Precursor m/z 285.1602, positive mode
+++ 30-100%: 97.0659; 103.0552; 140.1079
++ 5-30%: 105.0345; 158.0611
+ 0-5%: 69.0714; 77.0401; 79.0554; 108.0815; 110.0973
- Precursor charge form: [M+H]+
- Which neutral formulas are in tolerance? C17H20N2O2 (+1.6 ppm), C16H25ClO2 (-4.9 ppm), C12H20F4N2O (+6.1 ppm), C12H26FO4P (-8.3 ppm); 23 CHNOPSFCl formulas within 10 ppm
- Give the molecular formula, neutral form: C17H20N2O2
- The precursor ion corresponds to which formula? C17H21N2O2+
- Characteristic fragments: 77.0401 = phenyl
- Functional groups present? tertiary amine; benzene ring; pyrrolidine
- Proposed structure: c1ccc(-c2cnc(CN3CCC4(CCOC4)C3)o2)cc1
- Instrument: Bruker timsTOF Pro 2
- Energy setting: 40 eV
- CCS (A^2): 175.0
